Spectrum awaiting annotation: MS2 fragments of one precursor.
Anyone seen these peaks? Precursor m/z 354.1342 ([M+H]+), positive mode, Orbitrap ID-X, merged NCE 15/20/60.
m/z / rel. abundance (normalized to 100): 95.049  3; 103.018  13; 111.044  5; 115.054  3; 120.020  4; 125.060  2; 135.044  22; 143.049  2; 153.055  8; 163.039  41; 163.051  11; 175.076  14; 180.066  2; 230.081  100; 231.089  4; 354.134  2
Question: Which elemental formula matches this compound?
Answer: C20H19NO5
Question: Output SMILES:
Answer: COC(=O)c1ccc(C(=O)NCC#CCOc2ccccc2OC)cc1
